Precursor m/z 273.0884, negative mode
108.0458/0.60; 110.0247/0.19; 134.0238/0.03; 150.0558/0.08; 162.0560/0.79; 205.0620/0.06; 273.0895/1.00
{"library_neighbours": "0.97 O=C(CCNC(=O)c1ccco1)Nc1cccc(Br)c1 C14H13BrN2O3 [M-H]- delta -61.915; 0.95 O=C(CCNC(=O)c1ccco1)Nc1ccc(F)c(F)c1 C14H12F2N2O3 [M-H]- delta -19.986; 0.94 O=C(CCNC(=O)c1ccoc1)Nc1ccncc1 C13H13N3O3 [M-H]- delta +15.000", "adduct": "[M-H]-", "neutral_mass": "274.0954", "candidate_formulas": "C14H14N2O4 (+1.2 ppm), C9H15ClN6O2 (+4.3 ppm), C17H13F3 (-4.6 ppm), C14H14F4O (-8.8 ppm); 33 CHNOPSFCl formulas within 10 ppm", "formula": "C14H14N2O4", "fragments": "205.0620 C10H9N2O3-; 162.0560 C9H8NO2-; 150.0558 C8H8NO2-; 110.0247 C5H4NO2-; 108.0458 C6H6NO-", "rdbe": "9", "smiles": "O=C(CCNC(=O)c1ccoc1)Nc1ccc(O)cc1", "instrument": "Bruker timsTOF Pro 2", "collision_energy": "20 eV", "ccs": "162.9"}
